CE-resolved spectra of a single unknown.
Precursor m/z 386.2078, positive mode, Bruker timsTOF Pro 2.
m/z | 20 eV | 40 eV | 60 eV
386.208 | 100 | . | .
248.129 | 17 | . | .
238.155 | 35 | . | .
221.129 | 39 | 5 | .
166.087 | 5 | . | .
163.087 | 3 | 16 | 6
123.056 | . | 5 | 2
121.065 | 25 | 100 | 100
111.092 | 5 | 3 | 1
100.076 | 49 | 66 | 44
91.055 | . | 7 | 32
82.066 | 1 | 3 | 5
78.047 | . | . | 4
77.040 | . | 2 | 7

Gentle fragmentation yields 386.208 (C21H28N3O4+) as the main ion, while stronger fragmentation makes 121.065 (C8H9O+) the main ion.
adduct: [M+H]+
fragments: 248.129 C14H18NO3+; 238.155 C12H20N3O2+; 221.129 C12H17N2O2+; 163.087 C9H11N2O+; 121.065 C8H9O+; 100.076 C5H10NO+; 91.055 C7H7+
formula: C21H27N3O4
smiles: n1c(C2CCCC2)noc1C1(NC(=O)Cc2cccc(OC)c2)CCOCC1
name: N-[4-(3-cyclopentyl-1,2,4-oxadiazol-5-yl)oxan-4-yl]-2-(3-methoxyphenyl)acetamide
